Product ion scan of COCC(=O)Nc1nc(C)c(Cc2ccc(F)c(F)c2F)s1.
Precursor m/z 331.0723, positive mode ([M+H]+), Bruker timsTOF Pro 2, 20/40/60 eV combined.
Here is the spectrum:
125.021	0.02,
133.046	0.03,
145.027	0.50,
169.027	0.03,
200.999	0.03,
244.041	0.13,
259.053	0.09,
271.053	1.00,
299.048	0.12,
331.073	0.85
Ion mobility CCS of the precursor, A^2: 170.6
